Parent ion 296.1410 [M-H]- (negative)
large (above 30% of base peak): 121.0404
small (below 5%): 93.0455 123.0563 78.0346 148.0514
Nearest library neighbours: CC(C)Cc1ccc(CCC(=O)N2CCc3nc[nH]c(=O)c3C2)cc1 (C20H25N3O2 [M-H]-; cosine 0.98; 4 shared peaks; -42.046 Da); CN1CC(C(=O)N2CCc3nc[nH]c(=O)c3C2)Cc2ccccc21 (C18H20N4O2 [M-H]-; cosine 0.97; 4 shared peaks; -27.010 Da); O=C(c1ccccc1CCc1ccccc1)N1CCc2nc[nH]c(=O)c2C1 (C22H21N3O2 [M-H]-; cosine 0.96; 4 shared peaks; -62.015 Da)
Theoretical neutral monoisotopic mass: 297.1477
Neutral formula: C17H19N3O2
Proposed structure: Cc1ccccc1CCC(=O)N1CCc2nc[nH]c(=O)c2C1
Instrument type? Bruker timsTOF Pro 2
CE: 60 eV
CCS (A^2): 172.6
